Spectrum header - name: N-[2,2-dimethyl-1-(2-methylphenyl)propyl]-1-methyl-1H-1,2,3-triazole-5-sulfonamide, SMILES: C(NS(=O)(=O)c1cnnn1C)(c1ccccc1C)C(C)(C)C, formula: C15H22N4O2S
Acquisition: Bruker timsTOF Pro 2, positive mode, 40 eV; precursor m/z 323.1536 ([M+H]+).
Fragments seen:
-----
84.0563;35 = C3H6N3+
105.0704;182 = C8H9+
119.0859;76
163.0290;999
-----
